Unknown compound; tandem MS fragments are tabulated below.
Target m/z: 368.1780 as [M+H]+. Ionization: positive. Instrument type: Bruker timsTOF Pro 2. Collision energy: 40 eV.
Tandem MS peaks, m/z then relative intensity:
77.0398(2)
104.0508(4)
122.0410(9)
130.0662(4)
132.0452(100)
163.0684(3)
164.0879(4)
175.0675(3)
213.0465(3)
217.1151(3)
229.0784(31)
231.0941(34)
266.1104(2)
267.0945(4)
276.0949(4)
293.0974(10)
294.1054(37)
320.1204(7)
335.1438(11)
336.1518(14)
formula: C21H22FN3O2
groups: amide, methoxy, benzene ring, pyrazole, aryl fluoride
smiles: COCc1cccc(NC(=O)c2cnn(-c3ccc(F)cc3)c2C(C)C)c1
name: 1-(4-fluorophenyl)-N-[3-(methoxymethyl)phenyl]-5-(propan-2-yl)-1H-pyrazole-4-carboxamide
